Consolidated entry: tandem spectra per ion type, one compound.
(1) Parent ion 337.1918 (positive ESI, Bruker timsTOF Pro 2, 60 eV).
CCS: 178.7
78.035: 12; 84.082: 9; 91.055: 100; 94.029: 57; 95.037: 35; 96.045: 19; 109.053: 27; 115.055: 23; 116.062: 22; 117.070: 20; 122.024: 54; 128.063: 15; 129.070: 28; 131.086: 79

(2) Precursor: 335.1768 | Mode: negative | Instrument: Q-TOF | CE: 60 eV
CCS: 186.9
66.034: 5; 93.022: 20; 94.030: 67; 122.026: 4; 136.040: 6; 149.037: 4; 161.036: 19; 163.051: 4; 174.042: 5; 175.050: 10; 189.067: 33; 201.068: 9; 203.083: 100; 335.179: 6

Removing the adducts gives 336.1845 from 337.1918 as [M+H]+, 336.1841 from 335.1768 as [M-H]-.
Question: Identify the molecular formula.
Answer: C21H24N2O2
Question: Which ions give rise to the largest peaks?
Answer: from the [M+H]+ precursor, 131.086 C10H11+; 122.024 C6H4NO2+; 95.037 C5H5NO+; 94.029 C5H4NO+; 91.055 C7H7+
Question: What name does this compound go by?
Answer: 4-{2-[(1,2,3,4-tetrahydronaphthalen-1-yl)methyl]pyrrolidine-1-carbonyl}-1,2-dihydropyridin-2-one
Question: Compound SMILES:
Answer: O=C(c1cc[nH]c(=O)c1)N1CCCC1CC1CCCc2ccccc21
